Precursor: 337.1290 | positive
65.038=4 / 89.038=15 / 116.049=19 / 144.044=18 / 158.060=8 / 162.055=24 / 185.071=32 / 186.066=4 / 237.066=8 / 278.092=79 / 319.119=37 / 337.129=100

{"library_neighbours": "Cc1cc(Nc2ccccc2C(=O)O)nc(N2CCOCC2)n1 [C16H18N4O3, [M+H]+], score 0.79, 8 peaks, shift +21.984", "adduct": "[M+H]+", "formula": "C18H16N4O3", "fragments": "319.119 C18H15N4O2+, 186.066 C10H8N3O+, 185.071 C11H9N2O+, 89.038 C7H5+, 65.038 C5H5+", "neutral_losses": "H2O (water) to 319.119", "smiles": "c1cc(O)cc(Nc2nc(C)cc(Nc3ccccc3C(=O)O)n2)c1", "instrument": "Orbitrap ID-X, MSn scans merged into one pseudo-MS2", "collision_energy": "stepped or merged NCE 20/40/45/60"}
